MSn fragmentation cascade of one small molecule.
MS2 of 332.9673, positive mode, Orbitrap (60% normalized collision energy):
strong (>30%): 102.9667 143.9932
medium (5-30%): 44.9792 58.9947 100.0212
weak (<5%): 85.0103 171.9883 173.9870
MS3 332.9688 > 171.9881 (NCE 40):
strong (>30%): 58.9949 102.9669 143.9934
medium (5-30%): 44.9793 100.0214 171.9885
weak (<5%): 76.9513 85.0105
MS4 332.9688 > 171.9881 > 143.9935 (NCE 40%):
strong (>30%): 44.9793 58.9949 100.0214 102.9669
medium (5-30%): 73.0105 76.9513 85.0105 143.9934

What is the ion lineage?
C12H11Cl2N2OS2+ -(C6H5Cl2N)-> C6H6NOS2+ -(CO)-> C5H6NS2+
{"adduct": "[M+H]+", "formula": "C12H10Cl2N2OS2", "smiles": "Cc1csc(SCC(=O)Nc2c(Cl)cccc2Cl)n1", "name": "N-(2,6-dichlorophenyl)-2-[(4-methyl-1,3-thiazol-2-yl)sulfanyl]acetamide"}
